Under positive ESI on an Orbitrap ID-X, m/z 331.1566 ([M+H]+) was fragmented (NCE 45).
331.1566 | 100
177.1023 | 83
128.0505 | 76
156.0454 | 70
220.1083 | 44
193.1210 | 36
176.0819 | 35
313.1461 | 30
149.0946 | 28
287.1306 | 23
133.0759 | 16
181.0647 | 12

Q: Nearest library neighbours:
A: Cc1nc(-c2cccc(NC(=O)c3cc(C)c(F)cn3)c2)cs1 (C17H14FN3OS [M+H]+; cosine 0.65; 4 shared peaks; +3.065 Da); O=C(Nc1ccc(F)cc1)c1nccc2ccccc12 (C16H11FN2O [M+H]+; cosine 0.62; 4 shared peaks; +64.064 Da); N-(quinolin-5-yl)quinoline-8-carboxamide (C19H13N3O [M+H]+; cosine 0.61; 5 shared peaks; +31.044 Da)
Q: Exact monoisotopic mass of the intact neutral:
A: 330.1492
Q: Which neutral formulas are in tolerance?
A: C17H19FN4O2 (+0.4 ppm), C20H18N4O (+3.8 ppm), C15H24FN2O3P (-4.6 ppm); 24 CHNOPSFCl formulas within 5 ppm
Q: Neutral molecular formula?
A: C17H19FN4O2
Q: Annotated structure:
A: Cc1cc(F)cnc1C(=O)NCc1ccnc(N2CCOCC2)c1
